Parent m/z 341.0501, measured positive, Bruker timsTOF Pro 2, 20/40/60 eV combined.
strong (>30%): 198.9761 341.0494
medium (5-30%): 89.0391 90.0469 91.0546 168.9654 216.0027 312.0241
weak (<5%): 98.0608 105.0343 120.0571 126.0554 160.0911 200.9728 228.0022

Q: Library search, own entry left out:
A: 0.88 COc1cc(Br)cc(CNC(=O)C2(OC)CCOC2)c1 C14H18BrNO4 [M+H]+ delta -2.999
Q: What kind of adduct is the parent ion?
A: [M+H]+
Q: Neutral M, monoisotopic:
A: 340.0423
Q: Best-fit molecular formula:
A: C14H17BrN2O3
Q: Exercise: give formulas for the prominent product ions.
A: 312.0241 C13H15BrNO3+; 216.0027 C8H11BrNO+; 198.9761 C8H8BrO+; 168.9654 C7H6Br+; 120.0571 C8H8O+; 91.0546 C7H7+; 90.0469 C7H6+; 89.0391 C7H5+
Q: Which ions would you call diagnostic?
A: 91.0546 = benzyl/tropylium
Q: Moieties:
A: amide; lactam; methoxy; benzene ring; aryl bromide
Q: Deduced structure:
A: O=C(NCc1cc(Br)cc(OC)c1)C1CCC(=O)NC1
Q: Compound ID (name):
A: N-[(3-bromo-5-methoxyphenyl)methyl]-6-oxopiperidine-3-carboxamide
